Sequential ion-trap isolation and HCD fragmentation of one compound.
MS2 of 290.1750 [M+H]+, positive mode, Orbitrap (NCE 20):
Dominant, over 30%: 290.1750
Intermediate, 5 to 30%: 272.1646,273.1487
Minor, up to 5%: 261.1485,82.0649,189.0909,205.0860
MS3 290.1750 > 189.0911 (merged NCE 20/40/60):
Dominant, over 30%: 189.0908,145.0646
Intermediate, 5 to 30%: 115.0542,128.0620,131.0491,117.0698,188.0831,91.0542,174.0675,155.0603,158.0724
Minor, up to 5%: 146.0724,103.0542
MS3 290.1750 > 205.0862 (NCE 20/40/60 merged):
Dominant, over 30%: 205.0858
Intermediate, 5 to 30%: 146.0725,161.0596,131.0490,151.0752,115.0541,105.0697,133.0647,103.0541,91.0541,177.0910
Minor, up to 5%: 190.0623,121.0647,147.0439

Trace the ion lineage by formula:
C17H24NO3+ -(C5H11NO)-> C12H13O2+
C17H24NO3+ -(C5H11N)-> C12H13O3+
FORMULA	C17H23NO3
CLASS	Indanes / Indanones
SMILES	COc1cc2c(cc1OC)C(=O)C(CC1CCNCC1)C2
